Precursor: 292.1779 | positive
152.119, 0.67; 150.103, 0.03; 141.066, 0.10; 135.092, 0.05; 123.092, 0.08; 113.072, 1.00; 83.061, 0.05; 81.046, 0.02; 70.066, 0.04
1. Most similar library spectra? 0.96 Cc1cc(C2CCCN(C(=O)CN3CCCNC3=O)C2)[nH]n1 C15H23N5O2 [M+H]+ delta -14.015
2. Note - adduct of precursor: [M+H]+
3. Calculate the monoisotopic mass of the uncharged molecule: 291.1695
4. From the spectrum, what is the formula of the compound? C14H21N5O2
5. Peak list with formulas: 152.119 C8H14N3+, 141.066 C6H9N2O2+, 123.092 C7H11N2+, 113.072 C5H9N2O+, 83.061 C4H7N2+
6. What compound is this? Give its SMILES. O=C(CN1CCCNC1=O)N1CCCC(c2ccn[nH]2)C1
7. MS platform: Bruker timsTOF Pro 2
8. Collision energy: 40 eV
